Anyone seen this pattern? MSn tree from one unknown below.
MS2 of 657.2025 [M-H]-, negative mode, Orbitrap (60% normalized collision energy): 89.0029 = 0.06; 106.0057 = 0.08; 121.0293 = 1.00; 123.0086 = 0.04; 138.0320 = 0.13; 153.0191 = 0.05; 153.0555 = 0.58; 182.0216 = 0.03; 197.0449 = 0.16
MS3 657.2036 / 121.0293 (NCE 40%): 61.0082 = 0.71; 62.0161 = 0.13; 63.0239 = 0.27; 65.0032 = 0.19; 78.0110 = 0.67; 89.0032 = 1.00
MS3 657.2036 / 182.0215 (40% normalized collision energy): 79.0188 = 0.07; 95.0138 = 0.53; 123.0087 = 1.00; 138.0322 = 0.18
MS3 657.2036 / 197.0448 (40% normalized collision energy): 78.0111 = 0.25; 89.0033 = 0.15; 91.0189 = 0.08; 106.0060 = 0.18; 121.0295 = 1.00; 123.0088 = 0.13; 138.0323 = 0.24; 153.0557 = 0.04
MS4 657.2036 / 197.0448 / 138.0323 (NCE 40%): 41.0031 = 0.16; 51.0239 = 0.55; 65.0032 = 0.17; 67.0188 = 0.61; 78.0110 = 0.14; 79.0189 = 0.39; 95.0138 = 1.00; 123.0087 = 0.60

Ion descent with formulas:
C29H37O17-, minus C22H32O15 gives C7H5O2-
C29H37O17-, minus C21H31O12 gives C8H6O5-
C29H37O17-, minus C20H28O12 gives C9H9O5-, minus C2H3O2 gives C7H6O3-
FORMULA: C29H38O17
CLASS: Tannins / Hydrolyzable tannins
SMILES: COc1cc(C(=O)OCC2(O)COC(OCC3OC(Oc4c(OC)cc(CO)cc4OC)C(O)C(O)C3O)C2O)cc(OC)c1O
